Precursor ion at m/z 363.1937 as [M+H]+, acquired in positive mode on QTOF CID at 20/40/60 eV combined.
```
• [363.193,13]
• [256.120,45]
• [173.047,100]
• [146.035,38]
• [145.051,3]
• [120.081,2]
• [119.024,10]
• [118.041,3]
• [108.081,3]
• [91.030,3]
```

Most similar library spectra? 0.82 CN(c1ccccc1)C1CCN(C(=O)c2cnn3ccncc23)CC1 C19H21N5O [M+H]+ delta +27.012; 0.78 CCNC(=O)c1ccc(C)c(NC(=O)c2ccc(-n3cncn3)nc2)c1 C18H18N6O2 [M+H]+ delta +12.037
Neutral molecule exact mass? 362.1855
Formula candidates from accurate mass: C20H22N6O (+2.5 ppm), C12H26F4N6S (-3.2 ppm), C14H29F3N2O3S (+3.7 ppm), C16H27F5O3 (-4.5 ppm), C14H27ClN6O3 (+8.6 ppm); 55 CHNOPSFCl formulas within 10 ppm
Molecular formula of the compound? C20H22N6O
Interpreted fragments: 256.120 C13H14N5O+; 173.047 C8H5N4O+; 119.024 C6H3N2O+
Proposed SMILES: Cc1cccc(NC2CCN(C(=O)c3ccc(-n4cncn4)nc3)CC2)c1
